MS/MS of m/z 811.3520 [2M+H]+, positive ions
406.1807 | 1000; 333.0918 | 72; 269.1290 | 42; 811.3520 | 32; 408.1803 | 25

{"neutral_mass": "405.1722", "formula": "C20H27N3O4S", "precursor_ion": "C40H55N6O8S2+", "smiles": "CCN(CC)S(=O)(=O)c1ccc2nc(O)cc(C(=O)N3CCCCCC3)c2c1", "instrument": "Bruker timsTOF Pro 2", "collision_energy": "stepped 20/40/60 eV", "ccs": "273.8"}
